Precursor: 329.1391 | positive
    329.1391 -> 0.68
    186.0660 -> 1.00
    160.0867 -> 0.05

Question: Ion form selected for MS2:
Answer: [M+H]+
Question: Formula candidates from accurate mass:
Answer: C20H16N4O (-1.8 ppm), C12H18ClFN8 (-2.7 ppm), C17H25FOS2 (-3.8 ppm); 26 CHNOPSFCl formulas within 5 ppm
Question: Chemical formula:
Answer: C20H16N4O
Question: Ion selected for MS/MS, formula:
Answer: C20H17N4O+
Question: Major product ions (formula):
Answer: 186.0660 C10H8N3O+, 160.0867 C9H10N3+
Question: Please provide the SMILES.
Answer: Cc1c(C(=O)Nc2ccc3ccccc3c2)cnn1-c1ccccn1
Question: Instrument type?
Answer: Orbitrap ID-X
Question: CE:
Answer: NCE 20%
